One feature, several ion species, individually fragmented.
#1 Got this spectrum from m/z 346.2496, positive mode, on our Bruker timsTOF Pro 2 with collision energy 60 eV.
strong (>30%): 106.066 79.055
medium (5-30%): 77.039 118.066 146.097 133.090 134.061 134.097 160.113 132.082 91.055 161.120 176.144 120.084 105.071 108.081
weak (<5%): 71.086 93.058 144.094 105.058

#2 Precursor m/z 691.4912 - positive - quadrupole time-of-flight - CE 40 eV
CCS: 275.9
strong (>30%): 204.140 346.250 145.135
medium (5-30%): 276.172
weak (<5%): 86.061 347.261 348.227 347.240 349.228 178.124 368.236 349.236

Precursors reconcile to 345.2423 from 346.2496 as [M+H]+, 345.2420 from 691.4912 as [2M+H]+.
FORMULA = C20H31N3O2
FRAGMENTS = from the [2M+H]+ precursor, 346.250 C20H32N3O2+, 276.172 C15H22N3O2+, 204.140 C13H18NO+, 86.061 C4H8NO+
SMILES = C1(NC(C)=O)CCCN(C(=O)c2cccc(NC(C)C(C)C)c2C)C1
